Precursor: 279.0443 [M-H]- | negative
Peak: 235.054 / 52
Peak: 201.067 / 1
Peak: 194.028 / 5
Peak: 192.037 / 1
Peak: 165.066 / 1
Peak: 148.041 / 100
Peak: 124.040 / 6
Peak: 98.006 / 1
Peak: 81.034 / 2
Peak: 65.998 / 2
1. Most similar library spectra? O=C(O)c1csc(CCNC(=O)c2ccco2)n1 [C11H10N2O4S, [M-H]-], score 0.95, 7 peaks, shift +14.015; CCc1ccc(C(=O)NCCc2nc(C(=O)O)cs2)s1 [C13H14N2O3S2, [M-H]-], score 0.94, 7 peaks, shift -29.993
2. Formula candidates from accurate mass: C12H12N2O4S (-0.7 ppm), C9H16ClF3O2S (+1.5 ppm), C10H15ClFN2O2P (-10.0 ppm); 52 CHNOPSFCl formulas within 10 ppm
3. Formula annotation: C12H12N2O4S
4. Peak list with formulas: 235.054 C11H11N2O2S-, 124.040 C6H6NO2-
5. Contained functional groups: carboxylic acid, amide, furan, thiazole
6. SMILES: Cc1ccc(C(=O)NCCc2nc(C(=O)O)cs2)o1
7. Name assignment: 2-{2-[(5-methylfuran-2-yl)formamido]ethyl}-1,3-thiazole-4-carboxylic acid
8. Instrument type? Bruker timsTOF Pro 2
9. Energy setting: 20/40/60 eV combined
10. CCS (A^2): 186.6
